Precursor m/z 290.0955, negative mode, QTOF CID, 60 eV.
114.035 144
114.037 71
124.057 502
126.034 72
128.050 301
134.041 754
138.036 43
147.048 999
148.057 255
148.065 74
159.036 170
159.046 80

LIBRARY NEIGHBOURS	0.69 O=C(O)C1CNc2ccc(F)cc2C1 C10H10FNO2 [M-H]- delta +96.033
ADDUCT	[M-H]-
FORMULA	C14H14FN3O3
FRAGMENTS	159.036 C9H4FN2-
SMILES	Cc1cc(F)ccc1-n1ccc(C(=O)N(C)CC(=O)O)n1
